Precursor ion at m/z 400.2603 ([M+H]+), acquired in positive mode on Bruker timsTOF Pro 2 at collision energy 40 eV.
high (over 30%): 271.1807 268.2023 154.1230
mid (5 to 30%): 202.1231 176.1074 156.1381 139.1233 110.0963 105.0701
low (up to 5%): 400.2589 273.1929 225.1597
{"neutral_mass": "399.2522", "precursor_ion": "C23H34N3O3+", "fragments": "271.1807 C17H23N2O+; 268.2023 C14H26N3O2+; 154.1230 C9H16NO+", "formula": "C23H33N3O3", "groups": "amide; lactam; tertiary amine; benzene ring; piperazine", "smiles": "Cc1ccc(CC(=O)N2CCN(C3CCCN(C4CCOCC4)C3=O)CC2)cc1"}
